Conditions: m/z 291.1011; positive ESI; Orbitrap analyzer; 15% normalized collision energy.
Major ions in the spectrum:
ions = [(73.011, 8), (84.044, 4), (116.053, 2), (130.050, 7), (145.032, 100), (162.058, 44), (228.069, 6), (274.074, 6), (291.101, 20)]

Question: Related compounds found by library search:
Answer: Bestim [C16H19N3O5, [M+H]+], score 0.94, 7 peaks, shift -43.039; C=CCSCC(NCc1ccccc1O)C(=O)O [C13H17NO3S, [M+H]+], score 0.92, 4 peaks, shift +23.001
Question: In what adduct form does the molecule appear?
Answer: [M+H]+
Question: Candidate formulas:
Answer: C11H18N2O5S (+0.6 ppm), C17H16F2S (-0.9 ppm), C12H11FN6O2 (+3.7 ppm), C12H14N6OS (-4.0 ppm), C14H17F3OS (-4.8 ppm); 23 CHNOPSFCl formulas within 5 ppm
Question: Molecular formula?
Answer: C11H18N2O5S
Question: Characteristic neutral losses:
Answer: C5H7NO3 (pyroglutamic acid) to 162.058
Question: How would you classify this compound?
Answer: Organic acids and derivatives / Carboxylic acids and derivatives
Question: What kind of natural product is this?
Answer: Amino acids and Peptides / Small peptides / Dipeptides
Question: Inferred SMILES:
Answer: C=CCSCC(NC(=O)CCC(N)C(=O)O)C(=O)O
Question: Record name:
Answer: gamma-Glutamyl-S-allylcysteine
Question: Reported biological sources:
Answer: Allium sativum
